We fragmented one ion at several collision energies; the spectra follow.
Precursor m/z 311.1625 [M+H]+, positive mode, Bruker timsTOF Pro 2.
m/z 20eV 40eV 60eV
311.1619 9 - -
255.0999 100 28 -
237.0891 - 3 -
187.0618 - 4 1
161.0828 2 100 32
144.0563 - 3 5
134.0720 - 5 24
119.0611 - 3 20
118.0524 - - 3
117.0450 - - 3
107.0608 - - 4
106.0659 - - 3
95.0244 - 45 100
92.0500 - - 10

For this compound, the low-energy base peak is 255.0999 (C12H11N6O+) and the high-energy base peak is 95.0244 (C4H3N2O+).
FRAGMENTS: 255.0999 C12H11N6O+, 161.0828 C8H9N4+, 134.0720 C7H8N3+, 119.0611 C7H7N2+, 95.0244 C4H3N2O+, 92.0500 C6H6N+
FORMULA: C16H18N6O
NAME: 1-tert-butyl-N-[3-(4H-1,2,4-triazol-3-yl)phenyl]-1H-pyrazole-4-carboxamide
SMILES: CC(C)(C)n1cc(C(=O)Nc2cccc(-c3nnc[nH]3)c2)cn1
